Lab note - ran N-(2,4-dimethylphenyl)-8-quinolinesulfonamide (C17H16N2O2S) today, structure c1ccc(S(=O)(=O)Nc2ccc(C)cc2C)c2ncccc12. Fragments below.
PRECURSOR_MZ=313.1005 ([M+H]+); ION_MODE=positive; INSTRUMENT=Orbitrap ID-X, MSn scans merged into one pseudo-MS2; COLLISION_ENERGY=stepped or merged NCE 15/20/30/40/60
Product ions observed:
79.0541 (3), 95.0490 (4), 106.0651 (34, C7H8N+), 120.0807 (19, C8H10N+), 121.0884 (100, C8H11N+), 224.9869 (8), 313.1006 (88, C17H17N2O2S+)
